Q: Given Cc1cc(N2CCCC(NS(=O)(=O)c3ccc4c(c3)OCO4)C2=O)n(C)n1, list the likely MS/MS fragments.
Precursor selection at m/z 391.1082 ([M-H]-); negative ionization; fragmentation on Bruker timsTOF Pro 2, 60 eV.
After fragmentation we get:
<pre>
91.0197 88
92.0273 8
93.0352 10
95.0499 21
107.0382 4
108.0456 4
110.0732 12
121.0298 100
169.9914 10
172.0078 14
184.9916 55
200.0024 29
</pre>
